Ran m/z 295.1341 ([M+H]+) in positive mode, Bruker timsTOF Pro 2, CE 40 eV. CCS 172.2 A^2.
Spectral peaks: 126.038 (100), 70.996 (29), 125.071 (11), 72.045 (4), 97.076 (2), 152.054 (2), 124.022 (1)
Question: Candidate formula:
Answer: C12H18N6OS
Question: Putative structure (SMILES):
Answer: CCc1nc(Cn2cc(CNC(=O)N(C)C)nn2)cs1
